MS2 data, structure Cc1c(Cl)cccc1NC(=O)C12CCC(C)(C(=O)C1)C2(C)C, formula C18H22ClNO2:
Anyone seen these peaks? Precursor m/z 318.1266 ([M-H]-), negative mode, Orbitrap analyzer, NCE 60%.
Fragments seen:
# dominant, >30%
140.0265 [C7H7ClN-]; 151.1120 [C10H15O-]
# intermediate, 5-30%
109.0652 [C7H9O-]; 149.0964 [C10H13O-]; 318.1257 [C18H21ClNO2-]
# minor, <5%
111.0809 [C7H11O-]; 123.0808 [C8H11O-]; 177.0913 [C11H13O2-]; 300.1150 [C18H19ClNO-]
